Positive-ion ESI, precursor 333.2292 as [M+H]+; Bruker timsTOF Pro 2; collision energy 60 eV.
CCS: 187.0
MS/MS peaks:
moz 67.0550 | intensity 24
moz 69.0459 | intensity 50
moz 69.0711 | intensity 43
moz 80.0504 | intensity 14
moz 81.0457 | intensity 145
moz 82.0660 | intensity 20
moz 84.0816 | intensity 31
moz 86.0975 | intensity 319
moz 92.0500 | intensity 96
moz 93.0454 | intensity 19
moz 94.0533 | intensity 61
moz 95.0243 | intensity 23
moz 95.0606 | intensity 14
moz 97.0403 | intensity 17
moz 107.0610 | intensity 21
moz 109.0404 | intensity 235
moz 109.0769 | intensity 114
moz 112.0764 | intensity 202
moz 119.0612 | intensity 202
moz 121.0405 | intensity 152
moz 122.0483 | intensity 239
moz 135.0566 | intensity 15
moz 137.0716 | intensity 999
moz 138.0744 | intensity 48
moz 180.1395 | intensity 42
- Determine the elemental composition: C18H28N4O2
- Inferred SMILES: CC(C)c1[nH]ncc1C(=O)NC1CCC(C(=O)N2CCCCC2)C1
